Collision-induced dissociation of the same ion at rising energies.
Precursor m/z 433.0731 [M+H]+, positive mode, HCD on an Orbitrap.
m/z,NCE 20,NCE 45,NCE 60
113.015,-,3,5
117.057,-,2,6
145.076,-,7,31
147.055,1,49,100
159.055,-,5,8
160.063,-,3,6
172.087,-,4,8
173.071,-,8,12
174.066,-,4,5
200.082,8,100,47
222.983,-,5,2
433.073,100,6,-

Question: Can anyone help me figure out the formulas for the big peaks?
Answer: 200.082 C11H10N3O+
Question: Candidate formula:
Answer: C19H17ClN4O4S
Question: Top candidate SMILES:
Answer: COc1ccc(Cl)cc1S(=O)(=O)N1CC(n2nc(-c3ccncc3)ccc2=O)C1
